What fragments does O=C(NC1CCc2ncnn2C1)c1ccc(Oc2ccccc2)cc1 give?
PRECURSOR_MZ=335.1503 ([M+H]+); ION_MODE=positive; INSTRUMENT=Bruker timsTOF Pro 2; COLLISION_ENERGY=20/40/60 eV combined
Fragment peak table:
'78.034' '0.03' C5H4N+, '95.061' '0.03' C5H7N2+, '96.056' '0.05' C4H6N3+, '110.072' '0.03' C5H8N3+, '115.055' '0.21', '122.072' '0.33' C6H8N3+, '140.082' '0.16', '141.070' '0.38' C11H9+
'169.065' '0.04' C12H9O+, '196.076' '0.06' C13H10NO+, '197.060' '0.77' C13H9O2+, '335.151' '1.00' C19H19N4O2+
CCS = 189.5
